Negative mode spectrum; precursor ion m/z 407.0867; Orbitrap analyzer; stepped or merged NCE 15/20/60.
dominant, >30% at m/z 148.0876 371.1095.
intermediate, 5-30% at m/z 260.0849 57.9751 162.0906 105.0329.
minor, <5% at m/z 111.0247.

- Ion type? [M+Cl]-
- Exact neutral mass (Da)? 372.1169
- Proposed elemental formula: C17H17FN6OS
- Precursor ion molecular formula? C17H17ClFN6OS-
- Major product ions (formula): 371.1095 C17H16FN6OS-, 111.0247 C6H4FO-
- Neutral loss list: ClH (hydrogen chloride) to 371.1095
- What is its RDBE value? 12
- Functional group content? benzene ring; pyrazole; aryl fluoride
- Connectivity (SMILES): CC(C)Cc1cc(-c2nn3c(COc4ccc(F)cc4)nnc3s2)n[nH]1
